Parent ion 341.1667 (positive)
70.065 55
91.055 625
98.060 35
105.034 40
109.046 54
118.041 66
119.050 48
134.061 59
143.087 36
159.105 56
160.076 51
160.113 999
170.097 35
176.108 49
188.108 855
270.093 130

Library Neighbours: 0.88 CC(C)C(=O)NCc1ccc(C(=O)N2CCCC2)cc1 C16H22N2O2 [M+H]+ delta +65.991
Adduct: [M+H]+
Candidate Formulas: C20H21FN2O2 (+2.1 ppm), C10H22F2N8OS (-3.3 ppm), C17H22F6 (-9.3 ppm), C18H29O2PS (-9.3 ppm); 47 CHNOPSFCl formulas within 10 ppm
Formula: C20H21FN2O2
Neutral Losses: C4H9N (pyrrolidine) to 270.093
Smiles: O=C(Cc1ccccc1F)NCc1ccc(C(=O)N2CCCC2)cc1
Instrument: Bruker timsTOF Pro 2
Collision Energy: 40 eV
Ccs: 187.4
